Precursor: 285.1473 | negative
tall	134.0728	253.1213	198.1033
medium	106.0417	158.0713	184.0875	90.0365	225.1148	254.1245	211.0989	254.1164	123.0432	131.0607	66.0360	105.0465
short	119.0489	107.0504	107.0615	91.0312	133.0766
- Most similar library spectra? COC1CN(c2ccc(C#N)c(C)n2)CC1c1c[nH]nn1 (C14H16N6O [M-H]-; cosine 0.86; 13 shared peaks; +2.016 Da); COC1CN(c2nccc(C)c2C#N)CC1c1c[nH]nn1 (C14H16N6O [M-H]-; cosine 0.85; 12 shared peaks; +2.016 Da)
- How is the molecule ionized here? [M-H]-
- Possible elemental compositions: C16H21F3O (+0.4 ppm), C14H18N6O (+1.3 ppm), C19H20F2 (+4.4 ppm), C11H24F2N2O2S (+6.7 ppm), C18H22O3 (-8.1 ppm); 19 CHNOPSFCl formulas within 10 ppm
- Assigned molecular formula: C14H18N6O
- What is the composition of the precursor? C14H17N6O-
- Elucidated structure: COC1CN(c2ccnc(C3CC3)n2)CC1c1c[nH]nn1
- Which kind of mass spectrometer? Bruker timsTOF Pro 2
- Which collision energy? 40 eV
- Collision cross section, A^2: 176.6
